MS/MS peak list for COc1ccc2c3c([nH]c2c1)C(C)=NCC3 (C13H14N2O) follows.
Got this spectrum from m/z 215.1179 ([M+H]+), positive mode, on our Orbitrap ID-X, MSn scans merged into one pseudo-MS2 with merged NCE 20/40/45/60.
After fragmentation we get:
215.118[100]
200.094[36]
174.091[35]
172.099[25]
131.073[19]
171.092[12]
130.065[11]
159.068[10]
